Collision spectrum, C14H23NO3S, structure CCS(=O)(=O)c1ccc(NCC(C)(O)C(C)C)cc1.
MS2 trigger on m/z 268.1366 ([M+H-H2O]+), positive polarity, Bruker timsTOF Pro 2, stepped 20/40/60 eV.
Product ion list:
MAJOR: 105.0575	198.0589	268.1366. MODERATE: 104.0503	117.0576	132.0810	133.0886	170.0274	200.0540	226.0899. MINOR: 93.0576	118.0649.
CCS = 170.4
